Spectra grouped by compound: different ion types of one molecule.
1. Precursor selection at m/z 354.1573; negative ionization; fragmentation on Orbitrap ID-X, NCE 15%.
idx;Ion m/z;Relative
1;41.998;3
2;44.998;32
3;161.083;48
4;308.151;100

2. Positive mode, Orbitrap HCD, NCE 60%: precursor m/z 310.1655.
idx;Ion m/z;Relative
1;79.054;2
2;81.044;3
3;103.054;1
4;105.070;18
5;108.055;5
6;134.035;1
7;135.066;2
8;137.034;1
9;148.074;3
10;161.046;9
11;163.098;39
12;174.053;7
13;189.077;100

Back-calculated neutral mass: 309.1591 from 354.1573 as [M+HCOO]-, 309.1582 from 310.1655 as [M+H]+.
Formula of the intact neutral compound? C17H19N5O
Fragment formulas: from the [M+H]+ precursor, 189.077 C9H9N4O+, 174.053 C8H6N4O+, 163.098 C8H11N4+, 161.046 C7H5N4O+, 105.070 C8H9+
What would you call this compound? 3-{2-ETHYL-[1,2,4]TRIAZOLO[1,5-A]PYRIDIN-8-YL}-1-(2-PHENYLETHYL)UREA
Suggested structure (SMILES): CCc1nc2c(NC(=O)NCCc3ccccc3)cccn2n1
